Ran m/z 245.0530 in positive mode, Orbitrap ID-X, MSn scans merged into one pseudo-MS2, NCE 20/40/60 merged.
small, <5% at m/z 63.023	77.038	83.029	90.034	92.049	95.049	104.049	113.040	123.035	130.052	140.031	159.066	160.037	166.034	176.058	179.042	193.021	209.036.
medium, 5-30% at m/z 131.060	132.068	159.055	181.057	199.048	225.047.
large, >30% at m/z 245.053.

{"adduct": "[M+H]+", "candidate_formulas": "C10H7F3N2O2 (-1.0 ppm), C6H13ClN2O6 (-2.0 ppm), C7H14ClFN2O2S (+3.6 ppm), C13H6F2N2O (+3.7 ppm), C6H17N2O2PS2 (-4.8 ppm); 15 CHNOPSFCl formulas within 5 ppm", "formula": "C10H7F3N2O2", "precursor_ion": "C10H8F3N2O2+", "fragments": "225.047 C10H7F2N2O2+; 199.048 C9H6F3N2+; 181.057 C9H7F2N2+; 179.042 C9H5F2N2+; 159.055 C9H7N2O+; 132.068 C8H8N2+; 131.060 C8H7N2+", "diagnostic_ions": "77.038 = phenyl", "smiles": "FC(F)(F)c1nc2cc(C(=O)O)ccc2n1C"}
